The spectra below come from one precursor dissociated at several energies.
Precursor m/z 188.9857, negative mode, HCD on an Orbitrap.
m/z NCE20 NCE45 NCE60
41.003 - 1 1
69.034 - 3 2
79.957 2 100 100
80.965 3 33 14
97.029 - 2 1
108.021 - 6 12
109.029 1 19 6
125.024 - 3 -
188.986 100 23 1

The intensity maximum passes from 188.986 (C6H5O5S-) at low energy to 79.957 (O3S-) at high energy.
Adduct	[M-H]-
Fragments	109.029 C6H5O2-, 108.021 C6H4O2-, 80.965 HO3S-, 79.957 O3S-
Formula	C6H6O5S
Smiles	O=S(=O)(O)c1cc(O)ccc1O
Name	2,5-Dihydroxybenzenesulfonic Acid
